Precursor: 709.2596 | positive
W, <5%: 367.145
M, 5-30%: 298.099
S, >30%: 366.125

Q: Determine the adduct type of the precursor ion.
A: [2M+Na]+
Q: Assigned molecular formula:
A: C18H21N3O2S
Q: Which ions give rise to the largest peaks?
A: 366.125 C18H21N3NaO2S+; 298.099 C14H17N3NaOS+
Q: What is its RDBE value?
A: 10
Q: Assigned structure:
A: Cc1sc2nc(C(C)N3CC4C5C=CC(O5)C4C3)[nH]c(=O)c2c1C
Q: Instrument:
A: Bruker timsTOF Pro 2
Q: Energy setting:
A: 40 eV
Q: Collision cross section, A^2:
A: 246.7
